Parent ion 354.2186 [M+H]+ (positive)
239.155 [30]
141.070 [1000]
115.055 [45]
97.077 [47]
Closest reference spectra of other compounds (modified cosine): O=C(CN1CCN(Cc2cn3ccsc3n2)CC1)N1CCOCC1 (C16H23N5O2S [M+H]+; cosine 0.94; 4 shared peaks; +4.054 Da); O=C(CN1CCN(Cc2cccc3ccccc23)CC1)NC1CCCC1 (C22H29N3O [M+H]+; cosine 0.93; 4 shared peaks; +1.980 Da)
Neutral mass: 353.2103
Formulas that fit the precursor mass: C21H27N3O2 (+2.8 ppm), C13H32ClN7S (-4.3 ppm), C18H28F5N (-8.1 ppm); 31 CHNOPSFCl formulas within 10 ppm
Write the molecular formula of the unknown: C21H27N3O2
Annotated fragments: 239.155 C16H19N2+; 141.070 C11H9+; 97.077 C5H9N2+
Annotation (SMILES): O=C(CN1CCN(Cc2cccc3ccccc23)CC1)N1CCOCC1
Best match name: 1-(morpholin-4-yl)-2-{4-[(naphthalen-1-yl)methyl]piperazin-1-yl}ethan-1-one
Which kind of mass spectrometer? Bruker timsTOF Pro 2
CE: 40 eV
Collision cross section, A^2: 184.6
